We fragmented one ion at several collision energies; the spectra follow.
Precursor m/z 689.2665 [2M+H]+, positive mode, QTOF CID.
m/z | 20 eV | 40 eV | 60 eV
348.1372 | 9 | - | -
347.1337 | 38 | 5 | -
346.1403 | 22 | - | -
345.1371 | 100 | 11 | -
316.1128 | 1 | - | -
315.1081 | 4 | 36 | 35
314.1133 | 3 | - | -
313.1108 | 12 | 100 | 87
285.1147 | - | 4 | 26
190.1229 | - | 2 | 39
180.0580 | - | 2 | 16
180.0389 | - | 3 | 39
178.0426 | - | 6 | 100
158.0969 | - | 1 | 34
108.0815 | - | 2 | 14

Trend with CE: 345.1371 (C19H22ClN2O2+) dominant early, 178.0426 (C10H9ClN+) dominant late.
1. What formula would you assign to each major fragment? 345.1371 C19H22ClN2O2+; 313.1108 C18H18ClN2O+; 285.1147 C17H18ClN2+; 190.1229 C12H16NO+; 180.0580 C10H11ClN+; 178.0426 C10H9ClN+; 158.0969 C11H12N+; 108.0815 C7H10N+
2. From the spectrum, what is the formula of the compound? C19H21ClN2O2
3. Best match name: 1-(2-chlorophenyl)-3-{[3-(methoxymethyl)phenyl]amino}piperidin-2-one
4. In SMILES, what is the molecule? COCc1cccc(NC2CCCN(c3ccccc3Cl)C2=O)c1
